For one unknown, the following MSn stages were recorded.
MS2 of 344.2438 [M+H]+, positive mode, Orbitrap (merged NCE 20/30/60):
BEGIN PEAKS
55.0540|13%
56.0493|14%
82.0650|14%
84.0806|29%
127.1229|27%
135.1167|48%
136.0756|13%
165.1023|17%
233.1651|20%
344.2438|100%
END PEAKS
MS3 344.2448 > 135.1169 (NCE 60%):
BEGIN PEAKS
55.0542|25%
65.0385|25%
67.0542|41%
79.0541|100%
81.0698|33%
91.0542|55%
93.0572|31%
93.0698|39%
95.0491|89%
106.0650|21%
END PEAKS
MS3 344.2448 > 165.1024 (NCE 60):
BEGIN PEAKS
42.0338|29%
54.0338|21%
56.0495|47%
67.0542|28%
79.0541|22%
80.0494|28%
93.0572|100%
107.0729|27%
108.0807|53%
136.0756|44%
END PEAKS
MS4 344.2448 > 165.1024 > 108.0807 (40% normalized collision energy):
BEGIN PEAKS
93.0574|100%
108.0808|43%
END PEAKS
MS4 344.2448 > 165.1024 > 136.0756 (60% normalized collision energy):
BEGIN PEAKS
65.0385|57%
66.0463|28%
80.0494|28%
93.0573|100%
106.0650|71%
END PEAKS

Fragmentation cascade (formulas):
C19H30N5O+ -(C9H15N5O)-> C10H15+
Molecular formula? C19H29N5O
Inferred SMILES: Cc1c(C(=O)NC23CC4CC(CC(C4)C2)C3)nnn1C1CCNCC1
